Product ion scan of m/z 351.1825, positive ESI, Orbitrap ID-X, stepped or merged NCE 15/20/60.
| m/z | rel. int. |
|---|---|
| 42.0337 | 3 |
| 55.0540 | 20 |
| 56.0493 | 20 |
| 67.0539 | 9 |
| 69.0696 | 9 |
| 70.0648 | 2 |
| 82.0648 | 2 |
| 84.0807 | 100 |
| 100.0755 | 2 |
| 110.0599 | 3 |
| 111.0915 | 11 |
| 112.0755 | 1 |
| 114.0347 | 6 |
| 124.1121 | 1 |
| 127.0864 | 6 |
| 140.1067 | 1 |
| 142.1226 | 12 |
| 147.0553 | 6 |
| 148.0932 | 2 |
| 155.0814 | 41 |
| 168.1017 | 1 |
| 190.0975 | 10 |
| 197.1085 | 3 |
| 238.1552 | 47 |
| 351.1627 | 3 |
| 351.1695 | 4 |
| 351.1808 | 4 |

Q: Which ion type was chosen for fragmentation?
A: [M+H]+
Q: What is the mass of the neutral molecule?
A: 350.1754
Q: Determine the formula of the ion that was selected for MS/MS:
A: C17H24FN4O3+
Q: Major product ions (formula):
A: 238.1552 C12H20N3O2+, 155.0814 C7H11N2O2+, 84.0807 C5H10N+
Q: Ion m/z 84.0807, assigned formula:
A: C5H10N+
Q: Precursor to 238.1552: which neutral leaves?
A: C5H4FNO
Q: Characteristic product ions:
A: 84.0807 = tetrahydropyridinium (piperidine type)
Q: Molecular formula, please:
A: C17H23FN4O3
Q: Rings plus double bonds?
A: 8
Q: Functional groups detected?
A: lactam; urea; pyridine; piperidine; aryl fluoride
Q: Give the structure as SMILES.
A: O=C1NCCCCC1NC(=O)N1CCC(Oc2ncccc2F)CC1
